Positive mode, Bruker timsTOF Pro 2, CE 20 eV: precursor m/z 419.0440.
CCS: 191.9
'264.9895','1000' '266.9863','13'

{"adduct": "[M+H]+", "formula": "C20H13ClF2N2O2S", "precursor_ion": "C20H14ClF2N2O2S+", "groups": "amide; benzene ring; aryl fluoride; aryl chloride", "smiles": "NC(=O)c1cc(NC(=O)c2c(F)cccc2Sc2ccc(Cl)cc2)ccc1F"}
